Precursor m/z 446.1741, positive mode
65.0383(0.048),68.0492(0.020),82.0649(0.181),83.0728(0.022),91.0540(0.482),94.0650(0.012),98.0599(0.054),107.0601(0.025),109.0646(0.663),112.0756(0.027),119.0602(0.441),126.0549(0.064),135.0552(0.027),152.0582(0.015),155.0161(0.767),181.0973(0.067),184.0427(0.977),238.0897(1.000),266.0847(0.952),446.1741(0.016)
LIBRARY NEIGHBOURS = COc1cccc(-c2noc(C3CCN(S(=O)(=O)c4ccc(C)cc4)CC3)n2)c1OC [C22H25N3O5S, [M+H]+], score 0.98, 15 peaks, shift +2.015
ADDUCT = [M+H]+
CANDIDATE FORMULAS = C22H27N3O5S (-0.7 ppm), C17H27F4N3O4S (+2.2 ppm), C13H27F4N3O9 (-3.4 ppm), C16H32ClN3O7S (+4.2 ppm); 98 CHNOPSFCl formulas within 5 ppm
FORMULA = C22H27N3O5S
PRECURSOR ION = C22H28N3O5S+
GROUPS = amide, sulfonamide, carbamate, benzene ring, piperidine
SMILES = CCOC(=O)Nc1ccc(NC(=O)C2CCN(S(=O)(=O)c3ccc(C)cc3)CC2)cc1
INSTRUMENT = Orbitrap ID-X
COLLISION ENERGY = NCE 15/20/30/60 merged
